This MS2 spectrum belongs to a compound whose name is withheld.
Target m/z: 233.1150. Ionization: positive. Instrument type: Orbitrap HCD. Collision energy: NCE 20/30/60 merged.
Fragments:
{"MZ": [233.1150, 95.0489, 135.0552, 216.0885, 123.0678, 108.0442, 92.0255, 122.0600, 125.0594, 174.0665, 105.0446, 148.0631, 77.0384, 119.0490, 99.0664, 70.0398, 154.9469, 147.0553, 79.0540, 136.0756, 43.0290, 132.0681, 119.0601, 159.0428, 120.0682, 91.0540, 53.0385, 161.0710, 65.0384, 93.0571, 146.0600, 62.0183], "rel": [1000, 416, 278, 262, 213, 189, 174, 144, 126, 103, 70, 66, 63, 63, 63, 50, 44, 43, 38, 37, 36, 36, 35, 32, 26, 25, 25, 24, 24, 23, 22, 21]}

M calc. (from [M+H]+): 233.1150 - 1.0073 = 232.1077 Da
There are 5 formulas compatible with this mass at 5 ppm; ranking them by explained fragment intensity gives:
C10H12N6O +2.0 ppm, 93%
C7H13FN6O2 -2.9 ppm, 84%
C12H15F3O +1.0 ppm, 28%
C10H20N2S2 +4.0 ppm, 16%
The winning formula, C10H12N6O, shows a +2.0 ppm deviation and RDBE 8.
Subformula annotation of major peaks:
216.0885 C10H10N5O+, loss of ammonia (H3N)
135.0552 C7H7N2O+, loss of C3H6N4
119.0601 C7H7N2+, loss of C3H6N4O
105.0446 C6H5N2+, loss of C4H8N4O
99.0664 C3H7N4+, loss of C7H6N2O
95.0489 C6H7O+, loss of C4H6N6
92.0255 C6H4O+, loss of C4H9N6
79.0540 C6H7+, loss of C4H6N6O
77.0384 C6H5+, loss of C4H8N6O; phenyl
Bond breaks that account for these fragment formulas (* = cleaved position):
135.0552 *N=Nc1ccc(OC)cc1
105.0446 *N=Nc1ccc(*)cc1
99.0664 *c1c(N)n[nH]c1N
95.0489 *Oc1ccc(*)cc1
Verdict: COc1ccc(N=Nc2c(N)n[nH]c2N)cc1 (formula C10H12N6O).
